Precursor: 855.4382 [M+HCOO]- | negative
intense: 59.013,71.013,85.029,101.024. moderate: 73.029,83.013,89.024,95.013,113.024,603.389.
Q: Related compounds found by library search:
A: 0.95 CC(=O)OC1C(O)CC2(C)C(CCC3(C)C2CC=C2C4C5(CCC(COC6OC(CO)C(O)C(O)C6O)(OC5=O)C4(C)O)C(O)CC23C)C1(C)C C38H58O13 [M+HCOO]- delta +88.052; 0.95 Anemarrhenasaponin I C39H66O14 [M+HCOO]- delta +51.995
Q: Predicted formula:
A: C42H66O15
Q: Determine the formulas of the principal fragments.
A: 101.024 C4H5O3-; 71.013 C3H3O2-; 59.013 C2H3O2-
Q: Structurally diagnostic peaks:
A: 113.024 = hexuronic-acid or hexose ring fragment; 59.013 = acetate or sugar cross-ring ion
Q: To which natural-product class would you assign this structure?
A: Terpenoids; Triterpenoids; Ursane and Taraxastane triterpenoids
Q: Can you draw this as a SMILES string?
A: CC1CCC2(C(=O)OC3OC(CO)C(O)C(O)C3O)CCC3(C(=O)O)C(=CCC4C5(C)CCC(OC6OC(CO)C(O)C(O)C6O)C(C)(C)C5CCC43C)C2C1C
Q: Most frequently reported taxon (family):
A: Rubiaceae
Q: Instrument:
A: Orbitrap ID-X
Q: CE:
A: NCE 60%
